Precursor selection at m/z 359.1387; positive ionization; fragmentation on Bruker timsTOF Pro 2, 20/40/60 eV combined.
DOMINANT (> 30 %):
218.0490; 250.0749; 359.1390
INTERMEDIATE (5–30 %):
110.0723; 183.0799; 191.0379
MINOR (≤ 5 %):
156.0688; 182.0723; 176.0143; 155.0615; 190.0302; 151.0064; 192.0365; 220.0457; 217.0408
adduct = [M+H]+
formula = C17H19ClN6O
fragments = 250.0749 C12H13ClN3O+; 218.0490 C11H9ClN3+; 191.0379 C10H8ClN2+; 110.0723 C5H8N3+
rdbe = 11
smiles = COC1CC(c2nnc3n2CCC3)N(c2ncc(Cl)c(C)c2C#N)C1
